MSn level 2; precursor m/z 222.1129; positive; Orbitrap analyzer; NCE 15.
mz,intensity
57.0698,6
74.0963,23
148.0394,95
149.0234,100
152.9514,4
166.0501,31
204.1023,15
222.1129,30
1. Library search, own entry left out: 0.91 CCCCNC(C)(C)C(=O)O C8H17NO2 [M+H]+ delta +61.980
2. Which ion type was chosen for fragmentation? [M+H]+
3. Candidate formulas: C12H15NO3 (+1.9 ppm), C10H17F2NS (+2.9 ppm), C9H16FNO4 (-3.2 ppm)
4. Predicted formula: C12H15NO3
5. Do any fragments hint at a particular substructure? 57.0698 = butyl cation
6. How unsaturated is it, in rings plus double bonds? 6
7. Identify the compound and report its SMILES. CC(C)(C)NC(=O)c1ccccc1C(=O)O
